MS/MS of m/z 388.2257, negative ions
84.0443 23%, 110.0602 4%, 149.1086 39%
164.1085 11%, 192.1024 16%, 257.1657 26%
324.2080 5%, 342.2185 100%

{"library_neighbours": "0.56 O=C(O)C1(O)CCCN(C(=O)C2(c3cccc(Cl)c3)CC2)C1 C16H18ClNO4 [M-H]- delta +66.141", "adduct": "[M+HCOO]-", "formula": "C20H29N3O2", "rdbe": "8", "smiles": "Cc1c(NC(=O)C2CCC(NC(=O)C3CC3)CC2)cccc1N(C)C", "instrument": "Bruker timsTOF Pro 2", "collision_energy": "40 eV", "ccs": "219.0"}
